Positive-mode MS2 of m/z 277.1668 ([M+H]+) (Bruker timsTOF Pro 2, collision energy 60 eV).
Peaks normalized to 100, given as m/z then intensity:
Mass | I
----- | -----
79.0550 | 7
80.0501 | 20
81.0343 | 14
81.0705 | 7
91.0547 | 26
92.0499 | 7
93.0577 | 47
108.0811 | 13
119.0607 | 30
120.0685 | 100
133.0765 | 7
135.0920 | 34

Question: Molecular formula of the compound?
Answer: C14H20N4O2
Question: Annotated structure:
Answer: CCc1ncnc(CC)c1C(=O)NCC1CNC(=O)C1
